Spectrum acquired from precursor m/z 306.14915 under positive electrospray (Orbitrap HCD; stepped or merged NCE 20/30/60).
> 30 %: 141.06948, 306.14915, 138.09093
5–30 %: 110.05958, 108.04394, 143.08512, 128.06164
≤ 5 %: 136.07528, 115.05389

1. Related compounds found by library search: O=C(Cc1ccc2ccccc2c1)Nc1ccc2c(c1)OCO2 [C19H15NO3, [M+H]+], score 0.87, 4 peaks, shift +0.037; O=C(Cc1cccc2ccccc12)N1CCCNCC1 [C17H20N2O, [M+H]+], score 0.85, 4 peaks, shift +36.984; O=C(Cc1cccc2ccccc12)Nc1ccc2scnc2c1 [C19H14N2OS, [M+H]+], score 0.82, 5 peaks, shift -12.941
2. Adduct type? [M+H]+
3. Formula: C20H19NO2
4. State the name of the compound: N-(4-ethoxyphenyl)-2-(1-naphthyl)acetamide
5. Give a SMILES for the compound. CCOc1ccc(NC(=O)Cc2cccc3ccccc23)cc1
